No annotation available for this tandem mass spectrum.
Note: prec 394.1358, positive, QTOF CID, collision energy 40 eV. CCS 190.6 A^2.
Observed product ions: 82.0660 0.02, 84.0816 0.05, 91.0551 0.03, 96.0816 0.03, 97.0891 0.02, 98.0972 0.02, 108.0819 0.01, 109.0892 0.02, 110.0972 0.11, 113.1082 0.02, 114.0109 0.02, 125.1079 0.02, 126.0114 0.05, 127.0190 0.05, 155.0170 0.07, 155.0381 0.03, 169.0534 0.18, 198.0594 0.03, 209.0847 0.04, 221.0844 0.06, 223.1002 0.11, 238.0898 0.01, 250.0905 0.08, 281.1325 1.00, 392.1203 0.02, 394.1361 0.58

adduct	[M+H]+
formula	C19H24ClN3O2S
name	N-({1-[(3-chloropyridin-2-yl)methyl]piperidin-3-yl}methyl)-4-methylbenzene-1-sulfonamide
smiles	Cc1ccc(S(=O)(=O)NCC2CCCN(Cc3ncccc3Cl)C2)cc1
